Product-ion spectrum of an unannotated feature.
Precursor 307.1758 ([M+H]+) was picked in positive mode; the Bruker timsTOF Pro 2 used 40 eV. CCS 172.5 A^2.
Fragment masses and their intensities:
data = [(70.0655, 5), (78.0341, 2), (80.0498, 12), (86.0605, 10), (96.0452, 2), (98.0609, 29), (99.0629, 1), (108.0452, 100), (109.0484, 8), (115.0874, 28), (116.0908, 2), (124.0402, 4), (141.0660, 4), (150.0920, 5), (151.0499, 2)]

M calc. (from [M+H]+): 307.1758 - 1.0073 = 306.1685 Da
Filtering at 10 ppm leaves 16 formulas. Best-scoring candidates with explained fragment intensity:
C9H23N8O2P +1.2 ppm, 94%
C15H22N4O3 -2.2 ppm, 98%
C13H21F3N4O +5.8 ppm, 90%
C12H23FN4O4 -5.9 ppm, 97%
C11H18N10O +6.6 ppm, 93%
Final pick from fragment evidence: C15H22N4O3, at -2.2 ppm, RDBE 7.
My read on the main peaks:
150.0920 C9H12NO+, loss of C6H11N3O2
141.0660 C6H9N2O2+, loss of C9H14N2O
124.0402 C6H6NO2+, loss of C9H17N3O
115.0874 C5H11N2O+, loss of C10H12N2O2
108.0452 C6H6NO+, loss of C9H17N3O2
98.0609 C5H8NO+, loss of C10H15N3O2
86.0605 C4H8NO+, loss of C11H15N3O2
80.0498 C5H6N+, loss of C10H17N3O3
70.0655 C4H8N+, loss of C11H15N3O3; pyrrolinium (proline/pyrrolidine immonium)
Solution: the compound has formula C15H22N4O3 and SMILES CC(C)Oc1ncccc1CNC(=O)N1CCC(C(N)=O)C1.
